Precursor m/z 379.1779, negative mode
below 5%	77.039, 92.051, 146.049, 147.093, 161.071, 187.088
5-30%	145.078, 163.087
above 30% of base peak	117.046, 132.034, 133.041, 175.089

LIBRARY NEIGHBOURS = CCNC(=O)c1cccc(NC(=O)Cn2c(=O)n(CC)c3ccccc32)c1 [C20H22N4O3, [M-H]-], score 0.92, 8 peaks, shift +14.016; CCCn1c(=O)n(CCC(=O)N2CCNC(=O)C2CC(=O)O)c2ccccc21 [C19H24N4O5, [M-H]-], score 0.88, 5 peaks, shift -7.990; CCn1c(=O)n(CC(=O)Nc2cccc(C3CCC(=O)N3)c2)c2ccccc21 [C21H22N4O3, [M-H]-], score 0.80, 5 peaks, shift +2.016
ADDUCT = [M-H]-
CANDIDATE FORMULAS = C21H24N4O3 (+0.9 ppm), C21H32O2S2 (+2.1 ppm), C18H28ClF3N2O (+2.5 ppm), C15H26F2N4O5 (-5.1 ppm), C11H22F6N8 (-5.2 ppm); 68 CHNOPSFCl formulas within 10 ppm
FORMULA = C21H24N4O3
PRECURSOR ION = C21H23N4O3-
GROUPS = amide, benzene ring, imidazole
SMILES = CCCn1c(=O)n(CC(=O)Nc2cccc(C(=O)N(C)C)c2)c2ccccc21
INSTRUMENT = Bruker timsTOF Pro 2
COLLISION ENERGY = 60 eV
CCS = 198.9
